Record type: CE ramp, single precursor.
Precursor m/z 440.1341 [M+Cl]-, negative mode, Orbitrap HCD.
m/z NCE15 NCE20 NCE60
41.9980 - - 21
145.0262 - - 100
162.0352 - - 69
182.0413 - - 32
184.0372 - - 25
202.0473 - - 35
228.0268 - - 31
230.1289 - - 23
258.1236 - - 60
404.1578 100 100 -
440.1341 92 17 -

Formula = C21H22F3N3O2
Smiles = O=C(CNC(=O)c1cccc(C(F)(F)F)c1)NC1CCN(Cc2ccccc2)C1
